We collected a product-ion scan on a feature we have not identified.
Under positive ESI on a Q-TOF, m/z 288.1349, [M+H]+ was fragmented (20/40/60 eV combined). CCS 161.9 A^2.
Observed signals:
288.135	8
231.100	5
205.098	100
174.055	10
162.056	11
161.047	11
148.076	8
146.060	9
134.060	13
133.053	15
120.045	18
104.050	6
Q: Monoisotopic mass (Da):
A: 287.1270
Q: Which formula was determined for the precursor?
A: C15H18N3O3+
Q: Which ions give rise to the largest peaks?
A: 205.098 C11H13N2O2+, 162.056 C9H8NO2+, 134.060 C8H8NO+, 133.053 C8H7NO+, 120.045 C7H6NO+
Q: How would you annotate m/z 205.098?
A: C11H13N2O2+
Q: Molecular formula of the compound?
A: C15H17N3O3
Q: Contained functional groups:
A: amide; aniline nitrogen; benzene ring
Q: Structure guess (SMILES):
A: CNC(=O)C1CN(Cc2cc(C)on2)c2ccccc2O1
